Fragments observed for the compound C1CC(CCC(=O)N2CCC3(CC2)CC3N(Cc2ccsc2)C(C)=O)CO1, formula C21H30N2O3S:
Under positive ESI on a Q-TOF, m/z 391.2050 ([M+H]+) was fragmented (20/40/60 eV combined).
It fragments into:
strong (>30%): 97.0110 [C5H5S+] 391.2061 [C21H31N2O3S+]
medium (5-30%): 83.0495 [C5H7O+] 99.0068 110.0967 [C7H12N+] 126.0376 [C6H8NS+] 265.1370 [C14H21N2OS+]
weak (<5%): 81.0702 [C6H9+] 108.0812 [C7H10N+] 168.0482 [C8H10NOS+] 169.1340 [C9H17N2O+] 293.1862 [C16H25N2O3+] 349.1958 [C19H29N2O2S+]
